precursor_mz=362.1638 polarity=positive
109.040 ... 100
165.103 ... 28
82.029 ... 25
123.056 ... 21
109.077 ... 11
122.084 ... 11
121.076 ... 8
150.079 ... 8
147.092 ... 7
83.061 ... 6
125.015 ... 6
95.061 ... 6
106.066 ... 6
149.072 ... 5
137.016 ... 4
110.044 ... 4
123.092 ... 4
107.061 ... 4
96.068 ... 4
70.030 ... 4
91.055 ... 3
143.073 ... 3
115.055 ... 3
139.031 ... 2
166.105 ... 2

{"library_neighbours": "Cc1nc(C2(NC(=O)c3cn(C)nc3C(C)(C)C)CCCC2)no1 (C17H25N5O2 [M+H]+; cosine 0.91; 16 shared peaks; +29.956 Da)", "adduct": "[M+H]+", "formula": "C19H24ClN3O2", "fragments": "165.103 C9H13N2O+, 122.084 C7H10N2+, 121.076 C7H9N2+, 109.040 C5H5N2O+, 82.029 C4H4NO+", "smiles": "Cn1cc(C(=O)N2CCOC(c3ccccc3Cl)C2)c(C(C)(C)C)n1", "instrument": "Bruker timsTOF Pro 2", "collision_energy": "60 eV", "ccs": "186.5"}
